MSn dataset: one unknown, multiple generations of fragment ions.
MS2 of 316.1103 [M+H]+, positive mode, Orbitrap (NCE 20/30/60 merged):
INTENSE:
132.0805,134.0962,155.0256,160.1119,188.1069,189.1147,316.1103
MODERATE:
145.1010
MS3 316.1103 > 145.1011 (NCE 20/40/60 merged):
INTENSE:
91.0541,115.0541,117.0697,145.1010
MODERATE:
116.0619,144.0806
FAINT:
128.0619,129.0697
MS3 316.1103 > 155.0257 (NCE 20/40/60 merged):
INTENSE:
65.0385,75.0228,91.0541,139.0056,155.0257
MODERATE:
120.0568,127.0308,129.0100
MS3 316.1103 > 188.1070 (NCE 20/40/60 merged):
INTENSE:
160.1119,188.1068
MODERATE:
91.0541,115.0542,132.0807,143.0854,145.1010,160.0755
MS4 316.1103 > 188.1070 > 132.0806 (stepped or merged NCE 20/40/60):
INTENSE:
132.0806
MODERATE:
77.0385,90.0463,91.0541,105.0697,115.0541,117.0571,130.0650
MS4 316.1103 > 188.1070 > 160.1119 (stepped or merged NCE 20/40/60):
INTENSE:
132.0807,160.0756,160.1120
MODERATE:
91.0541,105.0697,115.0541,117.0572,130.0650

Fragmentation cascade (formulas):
C18H19ClNO2+ -(C10H11NO)-> C8H8ClO+
C18H19ClNO2+ -(C6H5ClO)-> C12H14NO+ -(C3H4O)-> C9H10N+
C18H19ClNO2+ -(C6H5ClO)-> C12H14NO+ -(CO)-> C11H14N+
FORMULA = C18H18ClNO2
SMILES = c1ccc(OC(C)C(=O)Nc2ccc3c(c2)CCC3)c(Cl)c1
